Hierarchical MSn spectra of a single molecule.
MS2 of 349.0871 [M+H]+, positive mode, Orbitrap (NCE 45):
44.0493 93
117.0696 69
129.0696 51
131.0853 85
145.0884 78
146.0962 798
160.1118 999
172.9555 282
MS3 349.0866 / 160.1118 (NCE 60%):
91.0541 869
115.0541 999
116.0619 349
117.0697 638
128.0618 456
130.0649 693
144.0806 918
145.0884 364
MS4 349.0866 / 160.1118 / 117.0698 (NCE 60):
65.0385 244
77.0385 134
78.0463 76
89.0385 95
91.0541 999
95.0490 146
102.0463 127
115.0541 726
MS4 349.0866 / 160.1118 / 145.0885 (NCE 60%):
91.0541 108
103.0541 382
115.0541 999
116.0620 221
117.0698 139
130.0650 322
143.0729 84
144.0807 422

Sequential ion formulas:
C18H19Cl2N2O+, minus C7H5Cl2NO gives C11H14N+, minus C2H5N gives C9H9+
C18H19Cl2N2O+, minus C7H5Cl2NO gives C11H14N+, minus CH3 gives C10H11N+
Neutral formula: C18H18Cl2N2O. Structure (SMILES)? CN1CCc2ccccc2C1CNC(=O)c1ccc(Cl)c(Cl)c1. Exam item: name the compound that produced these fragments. BPR1M97.
